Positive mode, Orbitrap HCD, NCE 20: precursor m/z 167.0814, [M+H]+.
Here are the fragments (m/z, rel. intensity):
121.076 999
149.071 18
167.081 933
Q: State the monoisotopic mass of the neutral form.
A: 166.0742
Q: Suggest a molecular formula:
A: C8H10N2O2
Q: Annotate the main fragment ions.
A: 121.076 C7H9N2+
Q: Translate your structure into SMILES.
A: O=C(O)C1CCc2cn[nH]c2C1
